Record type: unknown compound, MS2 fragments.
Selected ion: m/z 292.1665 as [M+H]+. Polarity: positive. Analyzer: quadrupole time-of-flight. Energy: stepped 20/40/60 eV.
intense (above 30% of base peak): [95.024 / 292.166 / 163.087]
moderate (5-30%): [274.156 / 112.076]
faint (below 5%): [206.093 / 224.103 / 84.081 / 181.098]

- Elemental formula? C15H21N3O3
- Which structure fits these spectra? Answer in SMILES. O=C(O)C1CCCN(C(=O)c2ccn(C3CCCC3)n2)C1
